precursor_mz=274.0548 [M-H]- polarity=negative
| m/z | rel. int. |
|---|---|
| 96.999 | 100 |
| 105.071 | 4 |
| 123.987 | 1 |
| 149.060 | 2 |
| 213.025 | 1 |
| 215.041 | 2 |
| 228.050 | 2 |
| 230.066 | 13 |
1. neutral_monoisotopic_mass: 275.0616
2. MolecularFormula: C14H13NO3S
3. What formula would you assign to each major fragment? 230.066 C13H12NOS-, 105.071 C8H9-, 96.999 C4H3NS-
4. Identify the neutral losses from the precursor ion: CO2 (carbon dioxide) to 230.066
5. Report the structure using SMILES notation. CCc1ccc(C(=O)Nc2sccc2C(=O)O)cc1
6. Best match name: 2-(4-ethylbenzamido)thiophene-3-carboxylic acid
7. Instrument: Bruker timsTOF Pro 2
8. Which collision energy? 40 eV
9. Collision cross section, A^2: 162.6
